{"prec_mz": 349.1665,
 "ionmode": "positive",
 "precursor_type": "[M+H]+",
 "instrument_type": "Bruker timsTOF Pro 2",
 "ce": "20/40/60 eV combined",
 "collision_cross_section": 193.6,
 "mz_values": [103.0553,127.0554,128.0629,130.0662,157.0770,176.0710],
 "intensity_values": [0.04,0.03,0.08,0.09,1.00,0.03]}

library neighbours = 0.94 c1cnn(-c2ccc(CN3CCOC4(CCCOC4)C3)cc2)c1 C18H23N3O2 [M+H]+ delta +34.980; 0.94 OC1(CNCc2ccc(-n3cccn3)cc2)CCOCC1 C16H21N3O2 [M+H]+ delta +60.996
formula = C20H20N4O2
fragments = 176.0710 C10H10NO2+; 157.0770 C10H9N2+; 130.0662 C9H8N+
groups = amide; benzene ring; pyridine; pyrazole
smiles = C1CCCc2cc(C(=O)NCc3ccc(-n4cccn4)cc3)c(=O)[nH]c21
name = 2-oxo-N-{[4-(1H-pyrazol-1-yl)phenyl]methyl}-1,2,5,6,7,8-hexahydroquinoline-3-carboxamide
